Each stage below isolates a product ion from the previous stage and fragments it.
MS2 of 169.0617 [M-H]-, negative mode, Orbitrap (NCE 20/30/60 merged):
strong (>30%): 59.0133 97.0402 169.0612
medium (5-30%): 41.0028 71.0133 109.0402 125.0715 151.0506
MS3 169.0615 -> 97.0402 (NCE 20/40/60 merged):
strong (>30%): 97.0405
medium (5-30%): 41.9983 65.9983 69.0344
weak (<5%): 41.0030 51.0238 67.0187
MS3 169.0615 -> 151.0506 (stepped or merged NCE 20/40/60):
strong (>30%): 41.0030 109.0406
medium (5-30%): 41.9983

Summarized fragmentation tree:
C7H9N2O3- -(C3H4O2)-> C4H5N2O-
C7H9N2O3- -(H2O)-> C7H7N2O2-
- Write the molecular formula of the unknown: C7H10N2O3
- Identify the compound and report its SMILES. CC1=NNC(=O)C1CCC(=O)O
